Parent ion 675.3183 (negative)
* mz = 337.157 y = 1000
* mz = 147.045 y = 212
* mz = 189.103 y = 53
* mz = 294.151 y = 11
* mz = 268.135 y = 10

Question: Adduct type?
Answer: [2M-H]-
Question: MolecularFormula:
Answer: C20H22N2O3
Question: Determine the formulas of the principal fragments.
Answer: 337.157 C20H21N2O3-; 189.103 C11H13N2O-; 147.045 C9H7O2-
Question: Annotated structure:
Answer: Cc1cccc(C2C(=O)NCCN2C(=O)Cc2ccc(C)c(O)c2)c1
Question: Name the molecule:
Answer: 4-[2-(3-hydroxy-4-methylphenyl)acetyl]-3-(3-methylphenyl)piperazin-2-one
Question: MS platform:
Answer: Bruker timsTOF Pro 2
Question: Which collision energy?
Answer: 20/40/60 eV combined
Question: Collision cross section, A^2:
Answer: 252.3
